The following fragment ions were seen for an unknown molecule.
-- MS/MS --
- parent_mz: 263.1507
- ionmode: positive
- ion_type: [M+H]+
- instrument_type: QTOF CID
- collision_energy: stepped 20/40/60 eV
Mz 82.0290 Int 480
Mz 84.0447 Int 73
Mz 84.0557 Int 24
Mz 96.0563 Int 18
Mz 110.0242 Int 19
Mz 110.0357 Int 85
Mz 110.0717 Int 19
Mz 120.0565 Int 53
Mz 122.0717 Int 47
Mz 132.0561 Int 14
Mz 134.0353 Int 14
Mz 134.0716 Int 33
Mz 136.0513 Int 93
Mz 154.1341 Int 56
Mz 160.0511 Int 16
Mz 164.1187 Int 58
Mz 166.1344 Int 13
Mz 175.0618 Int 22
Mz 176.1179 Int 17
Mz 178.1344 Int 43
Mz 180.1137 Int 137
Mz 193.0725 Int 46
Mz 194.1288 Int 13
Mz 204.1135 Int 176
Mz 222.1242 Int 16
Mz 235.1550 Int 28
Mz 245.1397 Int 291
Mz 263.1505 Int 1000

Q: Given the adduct [M+H]+, what is the neutral mass? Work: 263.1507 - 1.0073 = 262.1434 Da.
Filtering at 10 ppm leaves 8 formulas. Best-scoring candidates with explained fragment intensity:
C13H18N4O2 +1.7 ppm, 100%
C10H19FN4O3 -2.7 ppm, 82%
C11H23N2O3P -4.6 ppm, 99%
C8H19ClN8 +5.0 ppm, 72%
C12H23ClN2O2 -5.3 ppm, 73%
Looks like C13H18N4O2 is the answer: fragments fit, +1.7 ppm, RDBE 7.
My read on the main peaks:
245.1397 C13H17N4O+, loss of water (H2O)
180.1137 C9H14N3O+, loss of C4H5NO
110.0357 C4H4N3O+, loss of C9H15NO
84.0447 C4H6NO+, loss of C9H13N3O
82.0290 C4H4NO+, loss of C9H15N3O
Fragment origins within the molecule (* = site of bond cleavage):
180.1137 *C(=O)Nc1cc(C(CC)CC)n[nH]1
110.0357 *C(=O)Nc1cc(*)n[nH]1
84.0447 *c1cc(C)no1
82.0290 *c1cc(C)no1
Here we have 3-methyl-N-[3-(pentan-3-yl)-1H-pyrazol-5-yl]-1,2-oxazole-5-carboxamide, C13H18N4O2, whose SMILES is CCC(CC)c1cc(NC(=O)c2cc(C)no2)[nH]n1.
